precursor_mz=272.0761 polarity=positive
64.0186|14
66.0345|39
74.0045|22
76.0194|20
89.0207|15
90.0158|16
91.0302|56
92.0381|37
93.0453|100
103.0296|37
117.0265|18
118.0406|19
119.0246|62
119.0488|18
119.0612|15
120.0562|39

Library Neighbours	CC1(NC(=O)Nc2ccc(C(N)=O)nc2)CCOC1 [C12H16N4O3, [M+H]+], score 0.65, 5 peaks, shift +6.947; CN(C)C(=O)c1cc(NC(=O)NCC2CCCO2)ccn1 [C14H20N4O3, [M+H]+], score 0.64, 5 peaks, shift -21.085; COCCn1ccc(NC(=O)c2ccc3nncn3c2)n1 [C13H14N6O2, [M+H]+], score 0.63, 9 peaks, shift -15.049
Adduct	[M+H]+
Neutral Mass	271.0681
Candidate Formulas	C7H18ClN5S2 (-1.4 ppm), C10H8F3N5O (+2.7 ppm), C12H17NO2S2 (-4.6 ppm); 26 CHNOPSFCl formulas within 10 ppm
Formula	C10H8F3N5O
Fragments	90.0158 C3H2F2N+, 89.0207 C4H3F2+, 64.0186 C4H2N+
Smiles	O=C(c1ccn2nnnc2c1)N1CCC1C(F)(F)F
Instrument	Bruker timsTOF Pro 2
Collision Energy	60 eV
Ccs	155.4
